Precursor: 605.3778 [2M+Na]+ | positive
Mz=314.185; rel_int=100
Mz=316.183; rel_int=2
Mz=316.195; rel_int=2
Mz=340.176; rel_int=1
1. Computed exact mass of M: 291.1947
2. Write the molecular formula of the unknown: C16H25N3O2
3. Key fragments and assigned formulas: 314.185 C16H25N3NaO2+
4. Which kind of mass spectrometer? Bruker timsTOF Pro 2
5. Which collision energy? 20 eV
6. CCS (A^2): 243.7
